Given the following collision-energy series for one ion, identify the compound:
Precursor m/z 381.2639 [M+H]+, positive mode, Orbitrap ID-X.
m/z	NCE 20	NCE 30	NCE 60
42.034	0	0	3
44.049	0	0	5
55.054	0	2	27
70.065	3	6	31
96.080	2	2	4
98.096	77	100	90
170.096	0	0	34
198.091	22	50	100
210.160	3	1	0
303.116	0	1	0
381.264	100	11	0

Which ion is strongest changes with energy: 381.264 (C23H33N4O+) at the low end, 198.091 (C13H12NO+) at the high end.
Fragments: 198.091 C13H12NO+, 170.096 C12H12N+, 98.096 C6H12N+, 70.065 C4H8N+, 55.054 C4H7+
Formula: C23H32N4O
Smiles: Cc1ccc(-c2cc(C(=O)N3CCN(C4CCN(C)CC4)CC3)n(C)c2)cc1
Name: 1-[1-METHYL-4-(4-METHYLPHENYL)-1H-PYRROLE-2-CARBONYL]-4-(1-METHYLPIPERIDIN-4-YL)PIPERAZINE
